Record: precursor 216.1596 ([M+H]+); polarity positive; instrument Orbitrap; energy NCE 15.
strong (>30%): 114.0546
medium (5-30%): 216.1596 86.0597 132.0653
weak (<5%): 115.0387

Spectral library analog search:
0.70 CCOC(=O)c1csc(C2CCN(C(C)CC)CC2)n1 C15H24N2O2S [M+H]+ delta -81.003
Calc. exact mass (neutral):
215.1521
Proposed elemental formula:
C11H21NO3
Proposed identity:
Hexaminolevulinate
Deduced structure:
CCCCCCOC(=O)CCC(=O)CN
